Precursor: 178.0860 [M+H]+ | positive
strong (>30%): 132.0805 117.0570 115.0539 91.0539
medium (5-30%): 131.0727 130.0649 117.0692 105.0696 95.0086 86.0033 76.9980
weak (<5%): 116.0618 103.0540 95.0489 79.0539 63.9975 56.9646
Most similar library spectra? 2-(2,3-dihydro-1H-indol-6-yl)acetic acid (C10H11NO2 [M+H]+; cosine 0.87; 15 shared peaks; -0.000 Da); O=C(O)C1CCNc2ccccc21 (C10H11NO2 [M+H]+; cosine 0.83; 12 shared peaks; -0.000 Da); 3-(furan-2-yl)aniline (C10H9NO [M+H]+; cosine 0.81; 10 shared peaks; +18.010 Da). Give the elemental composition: C10H11NO2. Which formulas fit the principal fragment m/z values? 132.0805 C9H10N+, 130.0649 C9H8N+, 117.0570 C8H7N+, 115.0539 C9H7+, 91.0539 C7H7+. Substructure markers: 91.0539 = benzyl/tropylium. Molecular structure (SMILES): NC1(C(=O)O)Cc2ccccc2C1. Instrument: Orbitrap ID-X. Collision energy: NCE 60%.
